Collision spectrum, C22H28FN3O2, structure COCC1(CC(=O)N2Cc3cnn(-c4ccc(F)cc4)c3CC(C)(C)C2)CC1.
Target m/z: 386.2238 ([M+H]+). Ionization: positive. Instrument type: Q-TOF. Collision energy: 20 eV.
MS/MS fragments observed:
mz: 189.0823; 258.1403; 260.1555; 286.1348; 354.1980; 386.2245
Rel. Int.: 20; 4; 5; 14; 84; 100
ann: C11H10FN2+; C15H17FN3+; C15H19FN3+; C16H17FN3O+; C21H25FN3O+; C22H29FN3O2+
